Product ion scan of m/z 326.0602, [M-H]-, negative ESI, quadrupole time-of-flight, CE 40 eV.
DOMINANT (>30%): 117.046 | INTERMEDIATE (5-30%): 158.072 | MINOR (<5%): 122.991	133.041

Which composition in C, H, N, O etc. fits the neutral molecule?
C16H13N3O3S
Which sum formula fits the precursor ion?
C16H12N3O3S-
In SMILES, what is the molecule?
O=C(Cc1cccs1)Nc1ccccc1-n1ccc(C(=O)O)n1
